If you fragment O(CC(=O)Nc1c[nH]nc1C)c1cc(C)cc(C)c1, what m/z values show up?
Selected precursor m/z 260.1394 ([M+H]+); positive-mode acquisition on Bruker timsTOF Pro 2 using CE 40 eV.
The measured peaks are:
70.0526 -- 131
77.0392 -- 117 "C6H5+"
79.0546 -- 223 "C6H7+"
81.0450 -- 137 "C4H5N2+"
91.0546 -- 145 "C7H7+"
93.0449 -- 206
95.0609 -- 186
96.0562 -- 285 "C4H6N3+"
97.0637 -- 881
103.0545 -- 150 "C8H7+"
105.0703 -- 882 "C8H9+"
110.0716 -- 712 "C5H8N3+"
124.0508 -- 999 "C5H6N3O+"
135.0807 -- 254 "C9H11O+"
138.0668 -- 134 "C6H8N3O+"
139.0741 -- 224
Collision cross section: 172.3
